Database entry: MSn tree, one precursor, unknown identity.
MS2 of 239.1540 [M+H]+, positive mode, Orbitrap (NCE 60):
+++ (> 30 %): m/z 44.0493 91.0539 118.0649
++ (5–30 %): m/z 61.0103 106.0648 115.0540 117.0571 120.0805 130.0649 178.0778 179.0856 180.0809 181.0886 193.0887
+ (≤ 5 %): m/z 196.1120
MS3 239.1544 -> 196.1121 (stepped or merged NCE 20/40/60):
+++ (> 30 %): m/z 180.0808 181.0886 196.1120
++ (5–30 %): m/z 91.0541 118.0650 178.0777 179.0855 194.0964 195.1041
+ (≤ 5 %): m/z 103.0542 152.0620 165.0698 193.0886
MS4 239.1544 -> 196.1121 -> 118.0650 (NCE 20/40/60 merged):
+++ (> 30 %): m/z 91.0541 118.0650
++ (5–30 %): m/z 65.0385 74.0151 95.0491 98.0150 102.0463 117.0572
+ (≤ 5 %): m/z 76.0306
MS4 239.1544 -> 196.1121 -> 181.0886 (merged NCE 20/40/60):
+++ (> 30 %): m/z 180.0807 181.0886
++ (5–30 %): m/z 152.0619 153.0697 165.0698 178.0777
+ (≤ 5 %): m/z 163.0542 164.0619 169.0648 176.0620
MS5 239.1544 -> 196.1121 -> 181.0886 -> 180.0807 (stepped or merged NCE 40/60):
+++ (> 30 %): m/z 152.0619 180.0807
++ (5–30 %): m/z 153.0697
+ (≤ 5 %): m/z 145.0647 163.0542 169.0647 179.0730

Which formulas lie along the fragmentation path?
C16H19N2+ -(C2H5N)-> C14H14N+ -(C6H6)-> C8H8N+
C16H19N2+ -(C2H5N)-> C14H14N+ -(CH3)-> C13H11N+ -(H)-> C13H10N+
formula: C16H18N2
class: Organoheterocyclic compounds > Tetrahydroisoquinolines > 4-phenyltetrahydroisoquinolines
smiles: N1(C)Cc2c(N)cccc2C(c2ccccc2)C1
name: Nomifensine
